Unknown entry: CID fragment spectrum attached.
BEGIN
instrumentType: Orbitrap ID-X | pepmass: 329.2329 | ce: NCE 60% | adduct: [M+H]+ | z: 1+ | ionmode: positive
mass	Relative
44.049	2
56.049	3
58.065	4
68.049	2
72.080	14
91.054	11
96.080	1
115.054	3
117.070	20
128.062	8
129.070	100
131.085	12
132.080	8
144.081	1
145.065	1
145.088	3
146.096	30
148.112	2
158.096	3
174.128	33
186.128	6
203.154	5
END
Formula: C19H28N4O. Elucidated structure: n1oc(C(C)N2CC(CN)C(c3ccccc3)C2)nc1C(C)(C)C.
